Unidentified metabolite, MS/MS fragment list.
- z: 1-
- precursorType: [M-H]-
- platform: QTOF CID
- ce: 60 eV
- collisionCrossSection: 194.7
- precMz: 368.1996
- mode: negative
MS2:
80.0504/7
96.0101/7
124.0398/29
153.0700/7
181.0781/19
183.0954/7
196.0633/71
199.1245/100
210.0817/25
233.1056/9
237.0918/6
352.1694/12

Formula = C21H27N3O3
Groups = amide, methoxy, carbamate, benzene ring, pyridine, piperidine
Smiles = COC(=O)N1CCCC(C(=O)Nc2c(C(C)C)c(C)nc3ccccc23)C1
